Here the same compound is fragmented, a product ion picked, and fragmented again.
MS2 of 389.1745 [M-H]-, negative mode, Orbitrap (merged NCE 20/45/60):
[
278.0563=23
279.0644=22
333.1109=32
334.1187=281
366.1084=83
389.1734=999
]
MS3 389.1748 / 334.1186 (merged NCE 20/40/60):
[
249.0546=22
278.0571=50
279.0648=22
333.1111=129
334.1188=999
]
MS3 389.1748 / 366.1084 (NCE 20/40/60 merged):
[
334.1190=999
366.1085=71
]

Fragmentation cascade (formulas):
C25H25O4-, minus C4H7 gives C21H18O4-
Proposed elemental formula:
C25H26O4
What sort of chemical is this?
Isoflavonoids / Isoflav-2-enes
SMILES:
C(C=C(C)C)c1c(O)ccc2c(=O)c(-c3ccc(O)c(CC=C(C)C)c3)coc12
Name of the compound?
Erysubin f
Which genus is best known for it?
Erythrina
